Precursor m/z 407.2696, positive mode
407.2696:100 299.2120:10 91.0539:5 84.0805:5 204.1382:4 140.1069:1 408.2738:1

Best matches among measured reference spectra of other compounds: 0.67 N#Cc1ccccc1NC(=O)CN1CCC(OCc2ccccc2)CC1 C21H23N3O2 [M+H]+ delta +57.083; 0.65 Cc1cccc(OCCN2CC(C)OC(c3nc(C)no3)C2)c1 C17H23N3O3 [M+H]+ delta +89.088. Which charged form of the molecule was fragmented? [M+H]+. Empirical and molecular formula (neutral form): C26H34N2O2. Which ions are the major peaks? 299.2120 C19H27N2O+; 204.1382 C13H18NO+; 91.0539 C7H7+; 84.0805 C5H10N+. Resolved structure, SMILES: C(OCc1ccccc1)C1CCCN1C1CCN(C(=O)Cc2cccc(C)c2)CC1. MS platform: Orbitrap ID-X. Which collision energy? 20% (normalized).
